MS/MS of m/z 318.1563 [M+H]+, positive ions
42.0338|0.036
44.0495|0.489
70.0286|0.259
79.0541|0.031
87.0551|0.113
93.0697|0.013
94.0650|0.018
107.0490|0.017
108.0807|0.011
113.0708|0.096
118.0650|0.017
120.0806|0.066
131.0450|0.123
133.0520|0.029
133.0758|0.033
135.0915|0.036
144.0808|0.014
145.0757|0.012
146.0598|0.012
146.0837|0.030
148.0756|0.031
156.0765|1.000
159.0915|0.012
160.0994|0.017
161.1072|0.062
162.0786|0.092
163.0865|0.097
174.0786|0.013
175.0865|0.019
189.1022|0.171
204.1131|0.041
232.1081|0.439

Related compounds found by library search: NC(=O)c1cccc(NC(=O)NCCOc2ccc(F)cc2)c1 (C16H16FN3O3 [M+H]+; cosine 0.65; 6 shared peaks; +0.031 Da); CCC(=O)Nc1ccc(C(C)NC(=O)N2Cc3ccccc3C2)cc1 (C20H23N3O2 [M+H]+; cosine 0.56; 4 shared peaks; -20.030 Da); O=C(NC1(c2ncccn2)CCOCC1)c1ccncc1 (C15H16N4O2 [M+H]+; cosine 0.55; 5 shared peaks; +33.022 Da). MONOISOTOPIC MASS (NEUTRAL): 317.1488. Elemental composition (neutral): C15H19N5O3. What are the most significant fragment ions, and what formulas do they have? 232.1081 C12H14N3O2+; 189.1022 C11H13N2O+; 156.0765 C6H10N3O2+; 70.0286 C3H4NO+; 44.0495 C2H6N+. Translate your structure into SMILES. Cc1nn(CCNC(=O)N2CCNC2=O)c(C)c1-c1ccco1. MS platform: Orbitrap ID-X. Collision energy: 60% (normalized).
